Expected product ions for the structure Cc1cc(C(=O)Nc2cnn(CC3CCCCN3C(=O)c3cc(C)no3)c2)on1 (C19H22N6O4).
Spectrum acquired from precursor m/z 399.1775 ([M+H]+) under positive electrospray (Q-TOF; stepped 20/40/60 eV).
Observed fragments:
tall [above 30% of base peak]: 207.1133 [C11H15N2O2+] | medium [5-30%]: 82.0290 [C4H4NO+]; 98.0967 [C6H12N+]; 110.0238 [C5H4NO2+]; 126.0917 [C7H12NO+]; 399.1775 [C19H23N6O4+]
